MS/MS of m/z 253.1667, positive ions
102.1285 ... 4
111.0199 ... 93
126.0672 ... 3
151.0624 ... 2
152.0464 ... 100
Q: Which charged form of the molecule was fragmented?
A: [M+H]+
Q: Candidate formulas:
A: C9H21FN4O3 (-1.4 ppm), C12H20N4O2 (+3.2 ppm), C10H25N2O3P (-3.4 ppm), C11H25ClN2O2 (-4.1 ppm), C7H21ClN8 (+6.6 ppm); 6 CHNOPSFCl formulas within 10 ppm
Q: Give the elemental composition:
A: C12H20N4O2
Q: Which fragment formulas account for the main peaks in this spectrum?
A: 152.0464 C6H6N3O2+, 126.0672 C5H8N3O+, 102.1285 C6H16N+
Q: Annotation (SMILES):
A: c1(NC(=O)N(CC)CC(C)C)cc(OC)ncn1
Q: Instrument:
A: Bruker timsTOF Pro 2
Q: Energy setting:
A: 40 eV
Q: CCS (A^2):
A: 159.6
